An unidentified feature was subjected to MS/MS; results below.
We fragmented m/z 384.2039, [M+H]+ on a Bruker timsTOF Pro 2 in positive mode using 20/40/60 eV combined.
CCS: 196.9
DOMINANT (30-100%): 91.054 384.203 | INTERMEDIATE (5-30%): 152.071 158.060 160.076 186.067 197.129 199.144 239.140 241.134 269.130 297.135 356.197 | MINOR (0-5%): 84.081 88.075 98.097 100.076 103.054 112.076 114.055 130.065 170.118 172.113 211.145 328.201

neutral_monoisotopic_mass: 383.1957
Which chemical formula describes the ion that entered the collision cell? C20H26N5O3+
Assigned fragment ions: 297.135 C16H17N4O2+; 199.144 C10H19N2O2+; 197.129 C10H17N2O2+; 186.067 C10H8N3O+; 170.118 C9H16NO2+; 152.071 C8H10NO2+; 91.054 C7H7+; 88.075 C4H10NO+
Losses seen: C4H9NO (morpholine) to 297.135
Proposed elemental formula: C20H25N5O3
Resolved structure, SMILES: O=C(c1cn(Cc2ccccc2)nn1)N1CCCC(C(=O)N2CCOCC2)C1
